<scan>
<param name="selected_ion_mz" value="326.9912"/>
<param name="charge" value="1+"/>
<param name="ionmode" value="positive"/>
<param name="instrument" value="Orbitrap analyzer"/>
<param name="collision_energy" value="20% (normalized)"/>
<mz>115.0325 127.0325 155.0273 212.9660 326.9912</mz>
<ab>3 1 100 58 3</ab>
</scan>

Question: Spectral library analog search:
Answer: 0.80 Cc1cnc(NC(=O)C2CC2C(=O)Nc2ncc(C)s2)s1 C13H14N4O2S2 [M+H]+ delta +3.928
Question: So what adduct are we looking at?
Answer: [M+H]+
Question: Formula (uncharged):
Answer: C11H11BrN4OS
Question: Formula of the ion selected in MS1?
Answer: C11H12BrN4OS+
Question: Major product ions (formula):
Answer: 212.9660 C7H6BrN2O+, 155.0273 C6H7N2OS+, 115.0325 C4H7N2S+
Question: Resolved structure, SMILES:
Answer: Cn1ccnc1SCC(=O)Nc1ccc(Br)cn1
